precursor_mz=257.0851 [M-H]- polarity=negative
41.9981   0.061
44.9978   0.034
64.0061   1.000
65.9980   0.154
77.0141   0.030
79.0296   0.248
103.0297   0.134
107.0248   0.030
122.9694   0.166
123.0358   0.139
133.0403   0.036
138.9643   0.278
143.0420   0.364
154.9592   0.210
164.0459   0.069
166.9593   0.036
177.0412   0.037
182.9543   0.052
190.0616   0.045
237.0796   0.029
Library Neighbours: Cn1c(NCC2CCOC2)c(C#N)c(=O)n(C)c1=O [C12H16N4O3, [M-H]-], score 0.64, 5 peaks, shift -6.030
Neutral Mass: 258.0928
Formula: C10H12F2N4O2
Fragments: 190.0616 C9H8N3O2-, 164.0459 C7H6N3O2-, 41.9981 CNO-
Rdbe: 6
Groups: nitrile, pyrimidine
Smiles: Cn1c(NCC(C)(F)F)c(C#N)c(=O)n(C)c1=O
Instrument: Orbitrap ID-X
Collision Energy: NCE 60%
